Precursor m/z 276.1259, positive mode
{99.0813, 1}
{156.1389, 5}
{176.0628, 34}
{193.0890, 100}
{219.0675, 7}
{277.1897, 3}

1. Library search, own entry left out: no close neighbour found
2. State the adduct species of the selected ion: [M+H]+
3. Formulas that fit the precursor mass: C13H14FN5O (+1.4 ppm), C12H19ClFN3O (-5.3 ppm), C14H23Cl2N (-7.7 ppm); 19 CHNOPSFCl formulas within 10 ppm
4. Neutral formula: C13H14FN5O
5. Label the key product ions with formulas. 219.0675 C10H8FN4O+, 193.0890 C9H10FN4+, 176.0628 C9H7FN3+
6. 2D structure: O=C(NCc1nc(-c2ccc(F)cc2)n[nH]1)NC1CC1
7. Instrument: Bruker timsTOF Pro 2
8. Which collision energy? 20 eV
9. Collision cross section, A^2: 164.2
